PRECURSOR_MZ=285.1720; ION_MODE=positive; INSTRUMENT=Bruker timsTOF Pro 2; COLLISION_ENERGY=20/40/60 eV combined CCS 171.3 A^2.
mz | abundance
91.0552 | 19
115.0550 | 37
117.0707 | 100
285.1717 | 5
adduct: [M+H]+
neutral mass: 284.1637
formula: C16H20N4O
precursor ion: C16H21N4O+
fragments: 117.0707 C9H9+, 115.0550 C9H7+, 91.0552 C7H7+
diagnostic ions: 91.0552 = benzyl/tropylium
smiles: OC1(Cn2ccnn2)CCN(CC=Cc2ccccc2)C1
